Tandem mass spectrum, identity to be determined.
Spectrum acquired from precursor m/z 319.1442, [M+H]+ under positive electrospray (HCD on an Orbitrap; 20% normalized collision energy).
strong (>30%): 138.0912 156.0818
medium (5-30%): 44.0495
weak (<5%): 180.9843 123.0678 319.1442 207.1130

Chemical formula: C17H19FN2O3. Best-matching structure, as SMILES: COc1ccc(C)cc1NC(=O)NCCOc1ccc(F)cc1.
